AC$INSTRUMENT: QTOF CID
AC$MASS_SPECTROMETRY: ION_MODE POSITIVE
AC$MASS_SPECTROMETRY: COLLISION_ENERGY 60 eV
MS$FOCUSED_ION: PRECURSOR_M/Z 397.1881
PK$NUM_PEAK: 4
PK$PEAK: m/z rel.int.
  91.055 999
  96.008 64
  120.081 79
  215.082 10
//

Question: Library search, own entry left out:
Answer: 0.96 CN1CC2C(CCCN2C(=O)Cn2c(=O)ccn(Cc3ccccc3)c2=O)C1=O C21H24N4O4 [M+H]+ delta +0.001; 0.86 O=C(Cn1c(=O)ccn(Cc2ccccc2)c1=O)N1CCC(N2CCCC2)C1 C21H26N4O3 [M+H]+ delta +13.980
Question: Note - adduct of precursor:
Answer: [M+H]+
Question: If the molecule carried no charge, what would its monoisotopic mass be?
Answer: 396.1798
Question: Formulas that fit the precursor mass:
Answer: C12H26FN8O4P (+2.4 ppm), C21H24N4O4 (+2.7 ppm), C10H25F4N8O2P (+8.6 ppm), C15H28F4O7 (+9.4 ppm), C13H25FN6O7 (+10.0 ppm); 100 CHNOPSFCl formulas within 10 ppm
Question: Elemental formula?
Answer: C21H24N4O4
Question: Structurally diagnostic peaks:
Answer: 91.055 = benzyl/tropylium
Question: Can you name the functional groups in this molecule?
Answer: amide; benzene ring; piperazine; pyrimidine
Question: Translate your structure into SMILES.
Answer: O=C(Cn1c(=O)ccn(Cc2ccccc2)c1=O)N1CCN(C(=O)C2CC2)CC1
